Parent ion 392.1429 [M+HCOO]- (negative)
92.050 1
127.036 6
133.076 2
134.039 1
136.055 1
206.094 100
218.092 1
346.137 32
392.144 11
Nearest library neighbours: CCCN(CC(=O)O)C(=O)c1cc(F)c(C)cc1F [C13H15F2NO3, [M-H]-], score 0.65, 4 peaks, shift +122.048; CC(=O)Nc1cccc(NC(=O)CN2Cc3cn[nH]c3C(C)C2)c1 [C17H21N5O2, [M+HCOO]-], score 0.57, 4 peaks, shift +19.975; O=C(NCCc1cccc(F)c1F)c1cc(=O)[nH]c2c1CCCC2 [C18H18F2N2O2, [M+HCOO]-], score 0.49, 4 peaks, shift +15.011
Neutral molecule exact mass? 347.1445
So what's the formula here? C18H19F2N3O2
Identify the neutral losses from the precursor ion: CH2O2 (formic acid from the adduct) to 346.137
Q: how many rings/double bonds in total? 10
Suggested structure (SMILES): O=C(NCCc1cc(F)ccc1F)NC1CCOC1c1cccnc1
Name: rac-1-[2-(2,5-difluorophenyl)ethyl]-3-[(2R,3S)-2-(pyridin-3-yl)oxolan-3-yl]urea
MS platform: Bruker timsTOF Pro 2
Collision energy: 20/40/60 eV combined
Collision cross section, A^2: 189.3
